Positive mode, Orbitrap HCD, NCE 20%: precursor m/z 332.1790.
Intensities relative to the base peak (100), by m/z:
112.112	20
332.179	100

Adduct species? [M+H]+. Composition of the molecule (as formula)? C18H25N3OS. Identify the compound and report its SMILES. CC1CCN(CC(=O)Nc2sc3c(c2C#N)C(C)CCC3)CC1.
